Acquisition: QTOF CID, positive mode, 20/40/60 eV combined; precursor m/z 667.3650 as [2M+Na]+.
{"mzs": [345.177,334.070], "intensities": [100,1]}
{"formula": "C15H25F3N2O2", "rdbe": "3"}
